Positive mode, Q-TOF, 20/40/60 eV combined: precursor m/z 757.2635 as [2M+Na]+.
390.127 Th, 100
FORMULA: C17H22FN3O3S
